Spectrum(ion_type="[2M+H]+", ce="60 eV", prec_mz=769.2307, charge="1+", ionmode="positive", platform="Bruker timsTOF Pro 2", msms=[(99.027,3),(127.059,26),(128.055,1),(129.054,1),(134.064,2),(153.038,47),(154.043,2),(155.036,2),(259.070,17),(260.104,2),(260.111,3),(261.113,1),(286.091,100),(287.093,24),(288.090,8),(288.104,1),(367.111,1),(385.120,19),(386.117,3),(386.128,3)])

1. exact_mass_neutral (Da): 384.1119
2. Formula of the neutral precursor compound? C18H19F3N2O2S
3. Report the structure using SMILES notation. CCc1sc(C(=O)Nc2cc(C(=O)NCC(F)(F)F)ccc2C)cc1C
